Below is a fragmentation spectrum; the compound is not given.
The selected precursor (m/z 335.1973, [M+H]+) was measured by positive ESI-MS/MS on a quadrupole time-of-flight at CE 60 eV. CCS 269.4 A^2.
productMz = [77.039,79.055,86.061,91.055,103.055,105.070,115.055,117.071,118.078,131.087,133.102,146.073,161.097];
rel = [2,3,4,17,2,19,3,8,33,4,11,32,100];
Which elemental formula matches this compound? C18H26N2O4. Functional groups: amide; methoxy; benzene ring; morpholine. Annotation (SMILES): COC1CN(C(=O)CNC(=O)c2ccc(C(C)(C)C)cc2)CCO1. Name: 4-tert-butyl-N-[2-(2-methoxymorpholin-4-yl)-2-oxoethyl]benzamide.
